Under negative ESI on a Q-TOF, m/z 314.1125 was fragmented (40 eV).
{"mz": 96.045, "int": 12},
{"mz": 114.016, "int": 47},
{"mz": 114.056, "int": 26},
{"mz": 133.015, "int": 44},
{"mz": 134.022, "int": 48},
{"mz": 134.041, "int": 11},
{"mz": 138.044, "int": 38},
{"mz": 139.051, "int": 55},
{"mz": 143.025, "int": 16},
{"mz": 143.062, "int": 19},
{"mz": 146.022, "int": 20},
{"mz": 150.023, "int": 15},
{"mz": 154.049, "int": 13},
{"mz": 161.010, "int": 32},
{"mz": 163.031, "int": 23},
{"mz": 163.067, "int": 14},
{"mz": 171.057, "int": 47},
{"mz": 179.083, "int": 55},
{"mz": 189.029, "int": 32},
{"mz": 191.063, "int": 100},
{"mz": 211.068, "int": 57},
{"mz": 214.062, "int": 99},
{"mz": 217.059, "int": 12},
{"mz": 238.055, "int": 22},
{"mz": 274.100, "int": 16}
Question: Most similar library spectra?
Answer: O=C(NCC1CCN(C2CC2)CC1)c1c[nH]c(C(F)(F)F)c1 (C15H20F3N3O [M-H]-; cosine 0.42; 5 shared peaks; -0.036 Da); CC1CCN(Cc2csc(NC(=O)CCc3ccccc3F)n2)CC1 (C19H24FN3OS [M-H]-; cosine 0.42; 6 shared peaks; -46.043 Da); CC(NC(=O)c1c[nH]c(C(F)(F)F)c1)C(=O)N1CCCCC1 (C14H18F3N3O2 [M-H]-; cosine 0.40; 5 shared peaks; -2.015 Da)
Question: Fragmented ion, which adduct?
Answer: [M-H]-
Question: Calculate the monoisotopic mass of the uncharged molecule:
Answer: 315.1195
Question: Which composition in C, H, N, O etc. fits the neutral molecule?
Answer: C14H16F3N3O2
Question: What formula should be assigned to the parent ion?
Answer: C14H15F3N3O2-
Question: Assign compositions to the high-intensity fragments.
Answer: 211.068 C10H9F2N2O-; 191.063 C10H8FN2O-; 179.083 C9H11N2O2-; 171.057 C10H7N2O-; 139.051 C6H7N2O2-; 134.022 C5H3F3N-; 133.015 C5H2F3N-; 114.016 C5H2F2N-
Question: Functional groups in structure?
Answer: amide; trifluoromethyl
Question: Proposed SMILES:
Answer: c1c(C(=O)N(CC(=O)NC2CC2)C2CC2)c[nH]c1C(F)(F)F
